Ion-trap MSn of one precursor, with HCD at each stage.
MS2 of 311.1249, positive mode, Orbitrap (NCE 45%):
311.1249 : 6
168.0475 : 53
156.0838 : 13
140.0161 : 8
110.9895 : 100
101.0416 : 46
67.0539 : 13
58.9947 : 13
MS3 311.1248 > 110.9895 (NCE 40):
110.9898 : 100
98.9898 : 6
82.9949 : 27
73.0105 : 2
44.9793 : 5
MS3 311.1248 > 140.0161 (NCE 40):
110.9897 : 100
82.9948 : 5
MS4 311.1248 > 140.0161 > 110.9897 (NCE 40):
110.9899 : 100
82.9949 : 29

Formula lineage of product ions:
C15H23N2OS2+ -(C10H20N2S)-> C5H3OS+
C15H23N2OS2+ -(C9H17NS)-> C6H6NOS+ -(CH3N)-> C5H3OS+
adduct	[M+H]+
formula	C15H22N2OS2
smiles	O=C(c1cccs1)N1CCCN(C2CCSCC2)CC1
